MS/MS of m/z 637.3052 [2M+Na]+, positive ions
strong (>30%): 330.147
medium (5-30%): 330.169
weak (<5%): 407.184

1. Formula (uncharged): C17H22FNO3
2. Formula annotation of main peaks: 330.147 C17H22FNNaO3+
3. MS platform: Bruker timsTOF Pro 2
4. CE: 40 eV
5. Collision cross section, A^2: 237.5
